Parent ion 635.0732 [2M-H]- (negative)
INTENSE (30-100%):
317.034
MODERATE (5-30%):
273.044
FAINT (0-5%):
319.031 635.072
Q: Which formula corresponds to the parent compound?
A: C15H11ClN2O4
Q: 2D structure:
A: NC(=O)c1cccc(C(=O)Nc2ccc(Cl)c(C(=O)O)c2)c1
Q: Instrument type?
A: Bruker timsTOF Pro 2
Q: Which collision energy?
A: 20 eV
Q: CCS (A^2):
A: 235.4
